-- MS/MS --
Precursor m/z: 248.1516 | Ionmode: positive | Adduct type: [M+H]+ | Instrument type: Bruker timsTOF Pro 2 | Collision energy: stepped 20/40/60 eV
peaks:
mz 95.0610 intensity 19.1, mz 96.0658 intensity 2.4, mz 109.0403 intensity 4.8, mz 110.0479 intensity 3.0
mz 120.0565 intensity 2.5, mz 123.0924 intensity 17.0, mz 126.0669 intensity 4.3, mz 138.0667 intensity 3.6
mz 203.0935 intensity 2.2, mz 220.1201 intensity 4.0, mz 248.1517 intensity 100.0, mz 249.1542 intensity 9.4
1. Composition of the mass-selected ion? C12H18N5O+
2. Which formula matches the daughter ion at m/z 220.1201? C10H14N5O+
3. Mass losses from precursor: C2H4 (ethylene) to 220.1201
4. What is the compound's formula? C12H17N5O
5. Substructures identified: methoxy; aniline nitrogen; pyrazole; pyrimidine
6. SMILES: c1(OC)ccnc(Nc2c(C)nn(CC)c2C)n1
